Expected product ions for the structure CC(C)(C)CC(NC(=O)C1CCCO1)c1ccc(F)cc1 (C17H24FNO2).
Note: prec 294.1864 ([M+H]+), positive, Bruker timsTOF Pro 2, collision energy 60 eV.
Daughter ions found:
123.0615 8 C8H8F+
109.0453 100 C7H6F+
103.0547 20 C8H7+
83.0296 14
77.0391 5 C6H5+
71.0495 4 C4H7O+
CCS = 171.4
